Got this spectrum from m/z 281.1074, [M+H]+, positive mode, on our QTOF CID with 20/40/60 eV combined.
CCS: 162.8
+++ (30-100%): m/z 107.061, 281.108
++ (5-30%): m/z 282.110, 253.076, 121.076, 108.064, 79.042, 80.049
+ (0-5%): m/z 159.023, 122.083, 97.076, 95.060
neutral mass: 280.0994
fragments: 253.076 C10H13N4O2S+; 159.023 C5H7N2O2S+; 121.076 C7H9N2+; 107.061 C6H7N2+; 80.049 C5H6N+; 79.042 C5H5N+
formula: C12H16N4O2S
smiles: CCN(c1ccncc1)S(=O)(=O)c1cn(C)c(C)n1
